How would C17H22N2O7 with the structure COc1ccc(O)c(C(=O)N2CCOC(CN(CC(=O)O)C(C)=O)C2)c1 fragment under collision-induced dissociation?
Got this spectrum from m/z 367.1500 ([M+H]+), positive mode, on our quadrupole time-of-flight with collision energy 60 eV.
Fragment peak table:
mz,intensity
70.066,6
82.066,5
84.081,5
86.060,5
88.076,4
93.033,4
95.050,97
100.076,43
108.021,7
123.045,29
129.103,16
151.039,100
